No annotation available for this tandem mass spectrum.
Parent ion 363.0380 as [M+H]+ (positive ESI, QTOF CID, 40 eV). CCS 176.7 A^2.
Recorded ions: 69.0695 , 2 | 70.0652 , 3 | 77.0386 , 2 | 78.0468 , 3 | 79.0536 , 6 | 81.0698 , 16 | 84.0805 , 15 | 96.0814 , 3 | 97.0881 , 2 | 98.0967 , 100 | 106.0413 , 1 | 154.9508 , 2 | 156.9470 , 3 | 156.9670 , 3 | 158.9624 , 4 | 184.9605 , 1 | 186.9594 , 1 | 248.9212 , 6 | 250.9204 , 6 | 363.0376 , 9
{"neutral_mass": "362.0300", "precursor_ion": "C13H20BrN2O3S+", "formula": "C13H19BrN2O3S", "smiles": "COc1ccc(Br)cc1S(=O)(=O)NCC1CCCCN1"}
